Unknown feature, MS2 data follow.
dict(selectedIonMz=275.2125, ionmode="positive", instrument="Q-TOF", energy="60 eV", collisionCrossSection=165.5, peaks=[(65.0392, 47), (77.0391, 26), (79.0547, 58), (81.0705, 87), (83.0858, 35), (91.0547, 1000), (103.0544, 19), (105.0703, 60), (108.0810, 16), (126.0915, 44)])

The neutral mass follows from [M+H]+ as 275.2125 - 1.0073 = 274.2052 Da.
Of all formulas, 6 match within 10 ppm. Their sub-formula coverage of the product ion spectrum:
C14H27FN2O2 -1.6 ppm, 15%
C17H26N2O +2.6 ppm, 100%
C10H23FN8 +8.2 ppm, 21%
We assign C17H26N2O, which fits the MS/MS peaks best (+2.6 ppm; RDBE = 6).
Assign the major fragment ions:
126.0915 C7H12NO+, loss of C10H15N
105.0703 C8H9+, loss of C9H18N2O
91.0547 C7H7+, loss of C10H20N2O
83.0858 C6H11+, loss of C11H16N2O
81.0705 C6H9+, loss of C11H18N2O
79.0547 C6H7+, loss of C11H20N2O
65.0392 C5H5+, loss of C12H22N2O
The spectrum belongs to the C17H26N2O compound CC(C)(CNC1CCCC(C(N)=O)C1)c1ccccc1.
